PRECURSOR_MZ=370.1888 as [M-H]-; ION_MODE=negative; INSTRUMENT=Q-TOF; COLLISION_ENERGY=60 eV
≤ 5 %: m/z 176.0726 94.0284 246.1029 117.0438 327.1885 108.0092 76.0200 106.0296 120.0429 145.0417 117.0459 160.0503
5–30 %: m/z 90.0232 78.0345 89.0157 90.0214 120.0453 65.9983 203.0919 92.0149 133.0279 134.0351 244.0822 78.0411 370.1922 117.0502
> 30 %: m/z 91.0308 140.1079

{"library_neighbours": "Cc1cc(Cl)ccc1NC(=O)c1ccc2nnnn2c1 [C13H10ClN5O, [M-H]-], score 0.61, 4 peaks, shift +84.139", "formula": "C19H25N5O3", "smiles": "O=C(CCC1CCCC1)N1CCN(C(=O)c2ccc3n[nH]c(=O)n3c2)CC1"}
